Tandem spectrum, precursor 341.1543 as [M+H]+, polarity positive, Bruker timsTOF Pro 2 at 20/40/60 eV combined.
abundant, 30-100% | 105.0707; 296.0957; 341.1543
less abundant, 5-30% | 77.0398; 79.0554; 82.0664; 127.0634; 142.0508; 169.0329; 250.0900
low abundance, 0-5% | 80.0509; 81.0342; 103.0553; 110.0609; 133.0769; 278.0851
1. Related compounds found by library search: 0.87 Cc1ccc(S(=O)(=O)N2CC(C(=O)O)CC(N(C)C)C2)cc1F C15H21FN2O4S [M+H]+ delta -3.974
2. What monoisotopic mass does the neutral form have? 340.1457
3. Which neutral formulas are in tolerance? C11H19F3N6O3 (-0.1 ppm), C9H21F5N6S (+0.5 ppm), C18H26Cl2N2 (-0.8 ppm), C16H24N2O4S (+4.0 ppm), C21H24O2S (-7.9 ppm); 58 CHNOPSFCl formulas within 10 ppm
4. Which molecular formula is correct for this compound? C16H24N2O4S
5. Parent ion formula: C16H25N2O4S+
6. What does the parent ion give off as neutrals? C2H7N (dimethylamine or ethylamine) to 296.0957
7. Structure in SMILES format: Cc1ccc(S(=O)(=O)N2CC(C(=O)O)CC(N(C)C)C2)cc1C
8. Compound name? 5-(dimethylamino)-1-(3,4-dimethylbenzenesulfonyl)piperidine-3-carboxylic acid
